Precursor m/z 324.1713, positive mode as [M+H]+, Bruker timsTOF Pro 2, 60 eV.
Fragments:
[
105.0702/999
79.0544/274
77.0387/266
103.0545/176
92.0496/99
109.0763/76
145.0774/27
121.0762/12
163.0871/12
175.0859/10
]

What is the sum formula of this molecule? C19H21N3O2. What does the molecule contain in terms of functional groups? amide, lactam, benzene ring, pyridine. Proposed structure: Cc1ccc(CN2CC(C(=O)Nc3ncccc3C)CC2=O)cc1.
